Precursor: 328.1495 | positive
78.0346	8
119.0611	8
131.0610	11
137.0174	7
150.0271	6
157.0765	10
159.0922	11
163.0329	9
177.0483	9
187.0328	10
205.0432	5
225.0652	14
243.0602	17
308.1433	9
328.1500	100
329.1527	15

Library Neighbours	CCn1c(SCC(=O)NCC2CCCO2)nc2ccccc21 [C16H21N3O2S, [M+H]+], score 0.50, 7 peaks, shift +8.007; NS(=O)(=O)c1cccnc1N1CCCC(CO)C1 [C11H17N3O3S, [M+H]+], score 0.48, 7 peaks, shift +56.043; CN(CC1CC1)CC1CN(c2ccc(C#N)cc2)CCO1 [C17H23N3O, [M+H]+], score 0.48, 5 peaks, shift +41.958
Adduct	[M+H]+
Neutral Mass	327.1417
Candidate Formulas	C15H22FN3O2S (+1.7 ppm), C12H23F2N3O3S (-1.8 ppm), C8H19F2N9OS (+6.4 ppm), C12H24Cl2FN5 (+9.0 ppm), C20H22ClNO (+9.9 ppm); 40 CHNOPSFCl formulas within 10 ppm
Formula	C15H22FN3O2S
Fragments	308.1433 C15H22N3O2S+; 243.0602 C10H12FN2O2S+; 205.0432 C10H9N2OS+; 177.0483 C9H9N2S+; 163.0329 C8H7N2S+; 159.0922 C10H11N2+; 157.0765 C10H9N2+
Name	2-(3-fluoropiperidin-1-yl)-3-(piperidine-1-sulfonyl)pyridine
Smiles	O=S(=O)(c1cccnc1N1CCCC(F)C1)N1CCCCC1
Instrument	Bruker timsTOF Pro 2
Collision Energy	20/40/60 eV combined
Ccs	172.4
